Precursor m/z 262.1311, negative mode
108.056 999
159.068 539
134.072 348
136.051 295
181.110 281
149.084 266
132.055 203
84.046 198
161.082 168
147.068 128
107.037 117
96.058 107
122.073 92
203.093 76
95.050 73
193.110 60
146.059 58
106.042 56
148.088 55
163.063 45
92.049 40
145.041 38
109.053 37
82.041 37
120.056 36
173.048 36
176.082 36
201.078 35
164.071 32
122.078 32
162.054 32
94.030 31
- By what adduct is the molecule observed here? [M-H]-
- Molecular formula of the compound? C12H17N5O2
- Major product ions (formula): 159.068 C8H7N4-, 134.072 C7H8N3-, 108.056 C5H6N3-
- Output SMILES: c1cnoc1CN1CC(OC)CC1c1nc(C)n[nH]1
- What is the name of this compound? 5-[(2S,4R)-4-methoxy-1-[(1,2-oxazol-5-yl)methyl]pyrrolidin-2-yl]-3-methyl-1H-1,2,4-triazole
- Instrument: Bruker timsTOF Pro 2
- Collision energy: 40 eV
- Collision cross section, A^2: 162.0
